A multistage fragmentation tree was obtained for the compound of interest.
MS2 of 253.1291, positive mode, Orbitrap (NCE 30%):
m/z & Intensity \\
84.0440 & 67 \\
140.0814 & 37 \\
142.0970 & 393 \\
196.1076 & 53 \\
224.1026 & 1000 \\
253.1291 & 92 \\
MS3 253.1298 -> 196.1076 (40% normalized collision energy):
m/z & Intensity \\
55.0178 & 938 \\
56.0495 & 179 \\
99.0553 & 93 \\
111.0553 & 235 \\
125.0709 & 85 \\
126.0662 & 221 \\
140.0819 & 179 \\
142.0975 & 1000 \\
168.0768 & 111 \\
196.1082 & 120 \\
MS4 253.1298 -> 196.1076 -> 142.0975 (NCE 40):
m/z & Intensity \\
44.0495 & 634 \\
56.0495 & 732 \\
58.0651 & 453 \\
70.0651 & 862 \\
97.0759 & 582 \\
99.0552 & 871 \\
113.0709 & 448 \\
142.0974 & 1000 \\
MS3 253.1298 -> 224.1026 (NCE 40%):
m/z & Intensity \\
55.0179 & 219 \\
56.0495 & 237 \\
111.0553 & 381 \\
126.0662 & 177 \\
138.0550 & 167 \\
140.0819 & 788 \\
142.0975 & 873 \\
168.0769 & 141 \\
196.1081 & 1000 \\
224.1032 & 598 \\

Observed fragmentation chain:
C11H17N4O3+ -(C2H3NO)-> C9H14N3O2+ -(C3H2O)-> C6H12N3O+
C11H17N4O3+ -(CH3N)-> C10H14N3O3+
Adduct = [M+H]+
Formula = C11H16N4O3
Smiles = O=C1CC(C(=O)N2CCN3C(=O)NCC3C2)CN1
